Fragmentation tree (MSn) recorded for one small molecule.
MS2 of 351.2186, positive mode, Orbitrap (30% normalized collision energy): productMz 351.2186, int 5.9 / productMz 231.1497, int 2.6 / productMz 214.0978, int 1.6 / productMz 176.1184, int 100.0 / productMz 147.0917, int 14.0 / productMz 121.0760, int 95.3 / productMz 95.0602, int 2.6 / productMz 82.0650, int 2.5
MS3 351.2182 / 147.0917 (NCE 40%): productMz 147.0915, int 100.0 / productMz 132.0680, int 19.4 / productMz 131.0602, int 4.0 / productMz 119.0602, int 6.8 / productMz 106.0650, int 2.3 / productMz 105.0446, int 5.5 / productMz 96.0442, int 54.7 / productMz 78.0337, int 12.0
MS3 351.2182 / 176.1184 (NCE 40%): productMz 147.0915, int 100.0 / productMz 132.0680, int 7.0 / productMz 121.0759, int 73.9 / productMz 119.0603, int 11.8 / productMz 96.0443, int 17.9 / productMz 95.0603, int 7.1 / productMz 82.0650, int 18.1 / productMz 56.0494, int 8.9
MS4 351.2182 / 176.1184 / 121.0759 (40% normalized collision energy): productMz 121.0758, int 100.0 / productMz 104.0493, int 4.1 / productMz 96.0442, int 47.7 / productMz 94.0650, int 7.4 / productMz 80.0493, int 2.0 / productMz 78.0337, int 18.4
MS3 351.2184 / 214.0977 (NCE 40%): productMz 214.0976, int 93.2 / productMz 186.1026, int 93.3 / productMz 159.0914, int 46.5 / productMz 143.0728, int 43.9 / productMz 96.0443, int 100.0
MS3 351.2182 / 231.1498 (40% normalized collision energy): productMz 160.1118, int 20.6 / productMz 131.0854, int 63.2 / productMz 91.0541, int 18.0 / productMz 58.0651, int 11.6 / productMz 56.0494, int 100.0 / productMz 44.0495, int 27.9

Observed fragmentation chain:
C21H27N4O+, minus C12H16N2O gives C9H11N2+
C21H27N4O+, minus C11H13NO gives C10H14N3+, minus C3H5N gives C7H9N2+
C21H27N4O+, minus C9H15N gives C12H12N3O+
C21H27N4O+, minus C7H8N2 gives C14H19N2O+
1. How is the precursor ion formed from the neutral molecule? [M+H]+
2. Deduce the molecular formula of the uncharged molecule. C21H26N4O
3. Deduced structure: O=C(CN1CCN(c2ccccn2)CC1)N1CC(Cc2ccccc2)C1
